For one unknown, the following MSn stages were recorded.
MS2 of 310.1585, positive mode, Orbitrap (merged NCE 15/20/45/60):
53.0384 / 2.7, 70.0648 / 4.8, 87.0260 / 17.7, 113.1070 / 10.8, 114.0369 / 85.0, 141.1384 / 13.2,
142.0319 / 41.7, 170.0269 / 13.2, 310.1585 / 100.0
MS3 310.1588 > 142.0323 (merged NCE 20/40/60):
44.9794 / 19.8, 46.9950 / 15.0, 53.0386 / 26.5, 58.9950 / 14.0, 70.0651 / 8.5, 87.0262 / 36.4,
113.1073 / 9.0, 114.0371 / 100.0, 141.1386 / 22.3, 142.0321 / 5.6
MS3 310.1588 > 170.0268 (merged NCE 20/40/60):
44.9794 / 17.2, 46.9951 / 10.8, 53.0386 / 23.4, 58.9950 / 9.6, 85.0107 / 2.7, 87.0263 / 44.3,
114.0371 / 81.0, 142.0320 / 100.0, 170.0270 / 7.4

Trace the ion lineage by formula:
C15H24N3O2S+ -(C9H16N2O)-> C6H8NOS+
C15H24N3O2S+ -(C8H16N2)-> C7H8NO2S+
{"adduct": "[M+H]+", "formula": "C15H23N3O2S", "smiles": "C1C(N2CCCC2)CCN1C(=O)Cn1c(C)c(C)sc1=O"}
